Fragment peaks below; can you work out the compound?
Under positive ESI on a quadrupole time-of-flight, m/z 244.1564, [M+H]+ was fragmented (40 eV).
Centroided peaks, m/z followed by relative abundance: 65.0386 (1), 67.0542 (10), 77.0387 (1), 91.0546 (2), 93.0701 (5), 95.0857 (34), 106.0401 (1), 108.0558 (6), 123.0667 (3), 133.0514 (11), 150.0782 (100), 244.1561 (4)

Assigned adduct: [M+H]+. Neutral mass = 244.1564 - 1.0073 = 243.1491 Da.
With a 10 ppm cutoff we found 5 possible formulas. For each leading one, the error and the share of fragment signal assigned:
C10H18FN5O -1.7 ppm, 36%
C13H17N5 +3.0 ppm, 43%
C12H22ClN3 -4.5 ppm, 29%
Highest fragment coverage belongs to C13H17N5, which deviates by +3.0 ppm and has RDBE 8.
Reading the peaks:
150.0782 C6H8N5+, loss of C7H10
133.0514 C6H5N4+, loss of C7H13N
95.0857 C7H11+, loss of C6H7N5
93.0701 C7H9+, loss of C6H9N5
67.0542 C5H7+, loss of C8H11N5
Substructure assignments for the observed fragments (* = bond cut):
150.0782 *Nc1ncnc2c1ncn2C
133.0514 *c1ncnc2c1ncn2C
95.0857 *C1CC2CCC1C2
93.0701 *C1CC2CCC1C2
This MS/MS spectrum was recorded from c1(NC2CC3CCC2C3)ncnc2c1ncn2C, which has the formula C13H17N5.
